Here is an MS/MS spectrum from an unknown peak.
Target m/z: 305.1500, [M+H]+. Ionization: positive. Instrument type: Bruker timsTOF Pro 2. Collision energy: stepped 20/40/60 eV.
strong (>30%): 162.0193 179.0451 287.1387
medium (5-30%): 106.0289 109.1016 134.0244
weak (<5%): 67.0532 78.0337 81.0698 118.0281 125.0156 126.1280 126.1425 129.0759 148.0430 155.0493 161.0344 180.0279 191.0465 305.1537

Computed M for [M+H]+: 305.1500 - 1.0073 = 304.1427
Mass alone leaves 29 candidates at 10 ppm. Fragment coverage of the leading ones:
C9H20N8O2S -0.9 ppm, 96%
C16H20N2O4 +1.4 ppm, 98%
C14H22F2N2OS +2.1 ppm, 92%
Note: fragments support C16H20N2O4 best. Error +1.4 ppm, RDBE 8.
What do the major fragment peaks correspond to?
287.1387 C16H19N2O3+, loss of water (H2O)
179.0451 C8H7N2O3+, loss of C8H14O
162.0193 C8H4NO3+, loss of C8H17NO
109.1016 C8H13+, loss of C8H8N2O4
106.0289 C6H4NO+, loss of C10H17NO3
Substructure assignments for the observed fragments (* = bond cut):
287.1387 *C1(CNC(=O)c2cccc3oc(=O)[nH]c23)CCC(C)CC1
179.0451 *NC(=O)c1cccc2oc(=O)[nH]c12
162.0193 *C(=O)c1cccc2oc(=O)[nH]c12
109.1016 *CC1(*)CCC(C)CC1
The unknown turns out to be N-[(1-hydroxy-4-methylcyclohexyl)methyl]-2-oxo-2,3-dihydro-1,3-benzoxazole-4-carboxamide; its formula is C16H20N2O4 and its SMILES is CC1CCC(O)(CNC(=O)c2cccc3oc(=O)[nH]c23)CC1.
